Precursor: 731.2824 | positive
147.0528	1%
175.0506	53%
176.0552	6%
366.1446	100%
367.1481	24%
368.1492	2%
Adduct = [2M+H]+
Formula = C20H19N3O4
Fragments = 366.1446 C20H20N3O4+; 175.0506 C9H7N2O2+
Groups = carboxylic acid; amide; benzene ring; pyrrolidine; imidazole
Smiles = Cn1c(=O)[nH]c2ccc(C(=O)N3CC(C(=O)O)C(c4ccccc4)C3)cc21
Instrument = Bruker timsTOF Pro 2
Collision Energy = stepped 20/40/60 eV
Ccs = 264.7
